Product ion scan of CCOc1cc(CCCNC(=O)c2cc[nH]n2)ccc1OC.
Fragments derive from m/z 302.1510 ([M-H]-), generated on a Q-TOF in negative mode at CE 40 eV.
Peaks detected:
Mass	Relative
67.030	12
93.036	3
110.036	16
119.050	5
121.030	30
123.041	3
134.037	46
135.045	100
148.053	2
161.061	3
163.076	14
191.059	31
206.082	7
302.155	3
